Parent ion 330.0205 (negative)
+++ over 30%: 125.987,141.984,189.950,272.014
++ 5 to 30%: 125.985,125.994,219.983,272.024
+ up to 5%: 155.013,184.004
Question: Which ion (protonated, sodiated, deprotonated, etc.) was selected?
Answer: [M-H]-
Question: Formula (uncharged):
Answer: C13H14ClNO5S
Question: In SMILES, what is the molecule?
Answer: CC#CCN(C)S(=O)(=O)c1ccc(OCC(=O)O)c(Cl)c1
Question: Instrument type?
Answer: Bruker timsTOF Pro 2
Question: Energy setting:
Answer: 40 eV
Question: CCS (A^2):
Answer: 169.9
